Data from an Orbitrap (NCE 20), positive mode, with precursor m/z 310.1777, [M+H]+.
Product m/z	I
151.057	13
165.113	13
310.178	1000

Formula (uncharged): C16H19N7. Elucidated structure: CN(C)c1ccc(N2CCN(c3cnccc3C#N)CC2)nn1.
